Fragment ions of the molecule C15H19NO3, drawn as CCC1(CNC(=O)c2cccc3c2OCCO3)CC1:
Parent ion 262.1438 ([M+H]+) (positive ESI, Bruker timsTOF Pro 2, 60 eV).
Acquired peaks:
(77.0393 21)
(79.0184 8)
(79.0548 7)
(81.0338 3)
(91.0185 6)
(93.0338 2)
(107.0134 100)
(107.0499 13)
(109.0291 3)
(119.0134 3)
(121.0291 3)
(135.0447 4)
(137.0239 11)
(163.0402 24)
CCS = 160.2
